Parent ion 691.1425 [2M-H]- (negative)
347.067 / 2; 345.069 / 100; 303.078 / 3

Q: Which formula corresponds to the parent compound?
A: C14H19ClN2O4S
Q: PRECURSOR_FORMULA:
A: C28H37Cl2N4O8S2-
Q: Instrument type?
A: Bruker timsTOF Pro 2
Q: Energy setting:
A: 20 eV
Q: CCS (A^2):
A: 241.9
